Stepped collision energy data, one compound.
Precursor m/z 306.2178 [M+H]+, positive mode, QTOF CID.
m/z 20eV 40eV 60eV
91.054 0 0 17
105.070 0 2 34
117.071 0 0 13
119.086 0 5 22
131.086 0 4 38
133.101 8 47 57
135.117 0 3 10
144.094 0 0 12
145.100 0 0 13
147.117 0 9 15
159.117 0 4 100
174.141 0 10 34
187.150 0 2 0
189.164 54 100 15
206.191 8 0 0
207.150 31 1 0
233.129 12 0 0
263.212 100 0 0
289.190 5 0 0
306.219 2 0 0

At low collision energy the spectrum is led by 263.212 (C16H27N2O+); at high energy, 159.117 (C12H15+) takes over.
{"formula": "C17H27N3O2", "smiles": "Cc1cc(C(C)(C)C)cc(C)c1CCNC(=O)CNC(N)=O"}
